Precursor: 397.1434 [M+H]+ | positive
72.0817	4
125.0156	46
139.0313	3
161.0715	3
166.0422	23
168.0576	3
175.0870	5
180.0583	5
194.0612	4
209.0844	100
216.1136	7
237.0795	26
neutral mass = 396.1353
candidate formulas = C11H24N8O4S2 (-0.2 ppm), C21H21ClN4O2 (+2.1 ppm), C11H19ClF2N10O2 (+3.1 ppm), C12H26F2N2O8S (-4.2 ppm), C13H22ClFN6O5 (+9.3 ppm); 159 CHNOPSFCl formulas within 10 ppm
formula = C21H21ClN4O2
fragments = 237.0795 C12H14ClN2O+; 216.1136 C12H14N3O+; 209.0844 C11H14ClN2+; 180.0583 C10H11ClN+; 175.0870 C10H11N2O+; 166.0422 C9H9ClN+; 125.0156 C7H6Cl+; 72.0817 C4H10N+
smiles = Cn1c(CN2CCN(Cc3ccc(Cl)cc3)C(=O)C2)nc2ccccc2c1=O
name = 2-({4-[(4-chlorophenyl)methyl]-3-oxopiperazin-1-yl}methyl)-3-methyl-3,4-dihydroquinazolin-4-one
instrument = Bruker timsTOF Pro 2
collision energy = 40 eV
ccs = 193.2
